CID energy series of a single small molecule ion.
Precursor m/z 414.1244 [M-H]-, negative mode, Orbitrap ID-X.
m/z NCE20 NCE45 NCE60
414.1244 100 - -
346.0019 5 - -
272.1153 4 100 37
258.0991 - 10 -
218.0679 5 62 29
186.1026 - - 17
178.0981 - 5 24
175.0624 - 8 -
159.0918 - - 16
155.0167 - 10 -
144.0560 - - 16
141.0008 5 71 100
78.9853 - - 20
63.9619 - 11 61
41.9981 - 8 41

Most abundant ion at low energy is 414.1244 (C19H20N5O4S-); at high energy it is 141.0008 (C6H5O2S-).
Q: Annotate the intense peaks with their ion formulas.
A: 272.1153 C13H14N5O2-, 218.0679 C9H8N5O2-, 178.0981 C9H12N3O-, 141.0008 C6H5O2S-, 78.9853 CH3O2S-, 63.9619 O2S-, 41.9981 CNO-
Q: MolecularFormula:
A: C19H21N5O4S
Q: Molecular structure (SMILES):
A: O=C(NC(CC)CS(=O)(=O)c1ccccc1)c1cnn(-c2ccc(=O)[nH]n2)c1C
